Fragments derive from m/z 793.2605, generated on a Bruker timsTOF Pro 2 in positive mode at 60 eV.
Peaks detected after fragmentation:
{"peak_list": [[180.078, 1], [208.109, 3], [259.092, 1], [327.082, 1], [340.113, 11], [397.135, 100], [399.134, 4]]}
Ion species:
[2M+H]+
Top-ranked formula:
C17H21FN4O4S
Propose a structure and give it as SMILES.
Cc1ccc(F)cc1S(=O)(=O)NC1CCN(c2cc(=O)n(C)c(=O)n2C)C1
